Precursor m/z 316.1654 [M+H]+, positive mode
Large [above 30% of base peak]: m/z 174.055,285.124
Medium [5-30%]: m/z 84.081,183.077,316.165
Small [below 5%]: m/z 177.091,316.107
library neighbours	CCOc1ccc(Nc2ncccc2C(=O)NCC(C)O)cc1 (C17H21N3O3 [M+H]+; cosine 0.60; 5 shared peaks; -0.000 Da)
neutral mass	315.1583
candidate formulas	C17H21N3O3 (-0.5 ppm), C8H23FN7O3P (-0.9 ppm), C14H25ClF3NO (+1.4 ppm); 16 CHNOPSFCl formulas within 5 ppm
formula	C17H21N3O3
smiles	CNC(=O)C1CCCCN1C(=O)CCc1nc2ccccc2o1
instrument	Orbitrap ID-X
collision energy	NCE 15%
